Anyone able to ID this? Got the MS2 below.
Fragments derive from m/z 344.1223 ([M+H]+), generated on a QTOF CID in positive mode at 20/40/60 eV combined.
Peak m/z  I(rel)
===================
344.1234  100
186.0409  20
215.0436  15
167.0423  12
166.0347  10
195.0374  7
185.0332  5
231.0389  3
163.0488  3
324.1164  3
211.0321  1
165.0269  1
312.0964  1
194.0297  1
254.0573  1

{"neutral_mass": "343.1144", "precursor_ion": "C15H17F3N3O3+", "fragments": "215.0436 C9H6F3N2O+; 186.0409 C8H5F3N2+; 185.0332 C8H4F3N2+", "formula": "C15H16F3N3O3", "groups": "amide, alcohol, methoxy, pyridine, pyrrolidine, imidazole, trifluoromethyl", "smiles": "COC1CC(CO)N(C(=O)c2ccc3nc(C(F)(F)F)cn3c2)C1"}
